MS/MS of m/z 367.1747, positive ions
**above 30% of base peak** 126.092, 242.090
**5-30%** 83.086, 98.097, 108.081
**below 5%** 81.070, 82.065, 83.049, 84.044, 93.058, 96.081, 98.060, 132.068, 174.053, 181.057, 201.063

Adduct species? [M+H]+
What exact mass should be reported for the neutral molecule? 366.1667
Possible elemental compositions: C18H21F3N4O (+1.9 ppm), C20H22N4O3 (-4.8 ppm), C10H22F4N6O4 (+9.7 ppm), C16H23FN6OS (+9.9 ppm); 70 CHNOPSFCl formulas within 10 ppm
Suggest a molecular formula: C18H21F3N4O
Putative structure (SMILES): Cc1cc(NC(=O)C2CCNC(C)C2)n(-c2cccc(C(F)(F)F)c2)n1
Instrument: Bruker timsTOF Pro 2
Which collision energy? 40 eV
CCS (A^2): 184.6
